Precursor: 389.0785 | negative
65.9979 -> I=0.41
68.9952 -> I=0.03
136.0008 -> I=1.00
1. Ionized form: [M-H]-
2. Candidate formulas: C16H17F3N2O4S (-0.9 ppm), C13H18F4N2O5S (-3.8 ppm), C13H19ClN6O4S (-4.9 ppm); 102 CHNOPSFCl formulas within 5 ppm
3. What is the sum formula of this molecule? C16H17F3N2O4S
4. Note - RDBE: 8
5. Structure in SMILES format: O=S(=O)(NCCC1=CCCCC1)c1ccc(-c2cc(C(F)(F)F)on2)o1
6. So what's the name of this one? N-[2-(CYCLOHEX-1-EN-1-YL)ETHYL]-5-[5-(TRIFLUOROMETHYL)-1,2-OXAZOL-3-YL]FURAN-2-SULFONAMIDE
7. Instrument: Orbitrap ID-X
8. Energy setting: 60% (normalized)
